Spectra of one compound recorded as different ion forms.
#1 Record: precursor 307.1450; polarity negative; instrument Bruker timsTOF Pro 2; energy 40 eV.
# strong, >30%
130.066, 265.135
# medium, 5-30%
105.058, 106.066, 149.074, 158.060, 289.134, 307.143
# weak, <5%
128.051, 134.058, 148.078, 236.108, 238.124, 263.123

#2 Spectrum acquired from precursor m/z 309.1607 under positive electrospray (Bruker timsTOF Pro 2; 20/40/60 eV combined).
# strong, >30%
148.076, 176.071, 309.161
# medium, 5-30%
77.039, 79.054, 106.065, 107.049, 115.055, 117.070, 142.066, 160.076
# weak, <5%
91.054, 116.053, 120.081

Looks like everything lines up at 308.1523 from 307.1450 as [M-H]-; 308.1534 from 309.1607 as [M+H]+ neutral.
1. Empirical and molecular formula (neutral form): C19H20N2O2
2. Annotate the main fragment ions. from the [M-H]- precursor, 265.135 C17H17N2O-; 158.060 C10H8NO-; 130.066 C9H8N-; 106.066 C7H8N-; 105.058 C7H7N-
3. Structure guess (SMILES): CC(=O)Nc1cc(C(=O)N2CCc3ccccc3C2)ccc1C
4. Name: N-[2-methyl-5-(1,2,3,4-tetrahydroisoquinoline-2-carbonyl)phenyl]acetamide
